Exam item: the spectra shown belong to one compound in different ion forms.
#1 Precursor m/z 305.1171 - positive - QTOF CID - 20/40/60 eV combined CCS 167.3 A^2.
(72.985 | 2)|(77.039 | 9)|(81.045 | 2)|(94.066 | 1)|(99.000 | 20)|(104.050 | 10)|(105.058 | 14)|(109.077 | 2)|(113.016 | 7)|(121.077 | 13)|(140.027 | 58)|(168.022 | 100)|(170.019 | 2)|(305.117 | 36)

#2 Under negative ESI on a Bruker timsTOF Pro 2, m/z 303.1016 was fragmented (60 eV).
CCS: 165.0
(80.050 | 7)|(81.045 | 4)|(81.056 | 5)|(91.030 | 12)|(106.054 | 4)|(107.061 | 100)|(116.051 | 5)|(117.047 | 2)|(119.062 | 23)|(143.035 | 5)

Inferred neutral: 304.1098 from 305.1171 as [M+H]+; 304.1089 from 303.1016 as [M-H]-
Elemental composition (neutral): C15H17ClN4O. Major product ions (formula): from the [M-H]- precursor, 119.062 C7H7N2-, 116.051 C8H6N-, 107.061 C6H7N2-, 91.030 C5H3N2-, 80.050 C5H6N-. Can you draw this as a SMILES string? CNc1ccc(Cl)c(C(=O)N2CCCC2c2ccn[nH]2)c1.
